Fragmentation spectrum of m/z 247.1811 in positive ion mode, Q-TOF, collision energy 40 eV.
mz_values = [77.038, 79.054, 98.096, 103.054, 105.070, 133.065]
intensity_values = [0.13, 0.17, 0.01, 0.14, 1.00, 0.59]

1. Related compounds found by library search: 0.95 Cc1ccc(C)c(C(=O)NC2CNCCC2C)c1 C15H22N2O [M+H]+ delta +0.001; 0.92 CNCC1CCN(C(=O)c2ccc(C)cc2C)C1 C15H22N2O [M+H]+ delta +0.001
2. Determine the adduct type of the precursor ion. [M+H]+
3. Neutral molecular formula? C15H22N2O
4. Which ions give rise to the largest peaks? 133.065 C9H9O+; 105.070 C8H9+; 103.054 C8H7+; 79.054 C6H7+; 77.038 C6H5+
5. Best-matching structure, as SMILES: c1(C)cc(C)cc(C(=O)N2CCC(CN)CC2)c1
